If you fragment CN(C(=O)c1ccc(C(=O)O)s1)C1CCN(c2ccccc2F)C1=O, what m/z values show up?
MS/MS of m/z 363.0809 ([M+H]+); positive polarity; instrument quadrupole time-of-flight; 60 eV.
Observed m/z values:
Product m/z: 77.039, 82.995, 110.991, 124.056, 154.980
rel. int.: 6, 19, 87, 29, 100
label: -, C4H3S+, -, C7H7FN+, -
